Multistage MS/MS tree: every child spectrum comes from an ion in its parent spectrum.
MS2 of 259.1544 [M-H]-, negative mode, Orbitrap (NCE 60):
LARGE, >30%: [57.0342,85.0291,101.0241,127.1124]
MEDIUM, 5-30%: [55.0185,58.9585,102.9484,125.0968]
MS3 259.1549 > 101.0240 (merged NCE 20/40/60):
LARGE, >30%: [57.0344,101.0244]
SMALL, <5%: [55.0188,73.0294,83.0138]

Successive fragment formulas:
C13H23O5- -(C9H18O2)-> C4H5O3-
- Neutral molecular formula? C13H24O5
- Structure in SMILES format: CCCCCCCCOC(=O)C(O)CCC(=O)O
